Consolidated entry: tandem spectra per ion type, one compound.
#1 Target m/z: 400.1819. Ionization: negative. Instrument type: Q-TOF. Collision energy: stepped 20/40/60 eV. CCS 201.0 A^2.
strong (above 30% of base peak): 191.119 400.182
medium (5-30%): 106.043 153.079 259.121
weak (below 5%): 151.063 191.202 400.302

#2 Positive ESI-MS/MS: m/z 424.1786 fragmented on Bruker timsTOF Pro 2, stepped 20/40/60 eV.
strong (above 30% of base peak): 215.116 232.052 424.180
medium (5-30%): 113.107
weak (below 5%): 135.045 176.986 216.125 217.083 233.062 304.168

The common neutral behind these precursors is 401.1892 from 400.1819 as [M-H]-; 401.1894 from 424.1786 as [M+Na]+.
MolecularFormula:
C20H27N5O2S
Main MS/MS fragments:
from the [M-H]- precursor, 191.119 C11H15N2O-
Tentative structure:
O=C(Nc1nnc(C2CCCCC2)s1)N1CCN(Cc2cccc(O)c2)CC1
